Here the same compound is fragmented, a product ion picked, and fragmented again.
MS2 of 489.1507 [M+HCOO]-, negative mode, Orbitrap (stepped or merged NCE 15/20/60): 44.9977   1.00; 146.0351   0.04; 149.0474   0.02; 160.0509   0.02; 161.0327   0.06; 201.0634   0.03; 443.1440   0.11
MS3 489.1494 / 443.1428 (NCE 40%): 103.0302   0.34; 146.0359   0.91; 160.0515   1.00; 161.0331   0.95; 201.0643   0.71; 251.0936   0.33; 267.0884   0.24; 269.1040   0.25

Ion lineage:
C22H20F3N6O4-, minus CH2O2 gives C21H18F3N6O2-
FORMULA	C21H19F3N6O2
SMILES	c1cc(N2CC3CN(C(=O)Cn4cnc5ncccc5c4=O)CC3C2)ncc1C(F)(F)F
